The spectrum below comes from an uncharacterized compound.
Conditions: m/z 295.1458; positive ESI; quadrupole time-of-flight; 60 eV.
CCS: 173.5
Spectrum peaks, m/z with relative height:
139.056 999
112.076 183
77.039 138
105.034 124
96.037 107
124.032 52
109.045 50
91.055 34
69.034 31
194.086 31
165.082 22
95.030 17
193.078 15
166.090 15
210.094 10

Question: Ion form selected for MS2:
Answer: [M+H]+
Question: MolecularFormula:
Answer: C15H19FN2O3
Question: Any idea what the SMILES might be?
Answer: COc1ccc(CC(=O)NCCNC(=O)C2CC2)cc1F
